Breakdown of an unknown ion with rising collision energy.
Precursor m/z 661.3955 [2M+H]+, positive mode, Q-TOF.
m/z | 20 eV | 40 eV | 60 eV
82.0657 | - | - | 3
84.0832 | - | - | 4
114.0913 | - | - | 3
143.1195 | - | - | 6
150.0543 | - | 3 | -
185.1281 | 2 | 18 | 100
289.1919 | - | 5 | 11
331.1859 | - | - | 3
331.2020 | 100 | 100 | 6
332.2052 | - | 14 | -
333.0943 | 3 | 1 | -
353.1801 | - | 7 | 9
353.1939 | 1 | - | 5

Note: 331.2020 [C19H27N2O3+] is the top peak at low CE, replaced by 185.1281 [C9H17N2O2+] once the energy is high.
- What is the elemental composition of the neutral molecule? C19H26N2O3
- Compound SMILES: CC(=O)N1CCOC2CCN(C(=O)Cc3cc(C)ccc3C)CC21
